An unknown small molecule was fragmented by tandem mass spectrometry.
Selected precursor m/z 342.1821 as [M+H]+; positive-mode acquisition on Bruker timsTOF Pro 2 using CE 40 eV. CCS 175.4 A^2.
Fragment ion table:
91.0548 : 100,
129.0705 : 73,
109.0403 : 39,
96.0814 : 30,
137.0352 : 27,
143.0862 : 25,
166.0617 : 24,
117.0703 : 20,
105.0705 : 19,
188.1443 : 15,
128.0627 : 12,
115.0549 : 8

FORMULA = C19H23N3O3
NAME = [3-benzyl-1-(6-methoxypyrimidine-4-carbonyl)piperidin-3-yl]methanol
SMILES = COc1cc(C(=O)N2CCCC(CO)(Cc3ccccc3)C2)ncn1
